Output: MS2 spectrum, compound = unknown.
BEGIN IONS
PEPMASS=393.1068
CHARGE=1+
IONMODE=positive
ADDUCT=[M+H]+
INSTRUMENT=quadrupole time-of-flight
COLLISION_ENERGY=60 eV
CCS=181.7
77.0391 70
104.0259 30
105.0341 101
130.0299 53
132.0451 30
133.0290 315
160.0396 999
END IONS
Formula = C19H15F3N2O4
Groups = amide; imide; methoxy; benzene ring; trifluoromethyl
Smiles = COc1ccc(N(CC(F)(F)F)C(=O)CN2C(=O)c3ccccc3C2=O)cc1
